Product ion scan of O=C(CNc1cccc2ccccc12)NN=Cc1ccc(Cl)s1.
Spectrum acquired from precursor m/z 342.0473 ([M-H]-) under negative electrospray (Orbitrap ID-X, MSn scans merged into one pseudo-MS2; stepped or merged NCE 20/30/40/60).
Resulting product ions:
104.0380 100
164.0047 88
199.0875 84 C12H11N2O-
41.9983 41 CNO-
123.0020 35 C5H3N2S-
342.0484 28 C17H13ClN3OS-
94.9959 23 C5H3S-
156.0818 17 C11H10N-
135.9988 13
306.0711 7 C17H12N3OS-
93.9883 7 C5H2S-
81.9756 5
68.9804 5
51.0239 3
182.0609 3 C12H8NO-
105.9757 3 C5NS-
